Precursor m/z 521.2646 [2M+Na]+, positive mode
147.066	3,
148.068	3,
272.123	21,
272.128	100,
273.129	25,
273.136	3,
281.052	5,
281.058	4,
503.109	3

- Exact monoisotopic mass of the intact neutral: 249.1365
- Molecular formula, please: C14H19NO3
- 2D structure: COc1ccc(CNC(=O)C2CCC2)cc1OC
- Instrument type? Bruker timsTOF Pro 2
- CE: 20/40/60 eV combined
- Collision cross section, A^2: 216.4
